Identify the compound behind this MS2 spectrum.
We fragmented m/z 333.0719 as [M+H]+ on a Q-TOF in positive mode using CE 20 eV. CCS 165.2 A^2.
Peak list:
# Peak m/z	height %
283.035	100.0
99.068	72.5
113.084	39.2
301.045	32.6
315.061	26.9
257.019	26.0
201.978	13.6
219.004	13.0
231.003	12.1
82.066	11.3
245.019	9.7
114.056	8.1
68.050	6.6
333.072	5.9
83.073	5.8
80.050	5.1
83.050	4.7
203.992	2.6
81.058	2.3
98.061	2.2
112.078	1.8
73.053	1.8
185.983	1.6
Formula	C13H14F2N2O4S
Smiles	COC1CC(CO)N(S(=O)(=O)c2c(F)cc(C#N)cc2F)C1
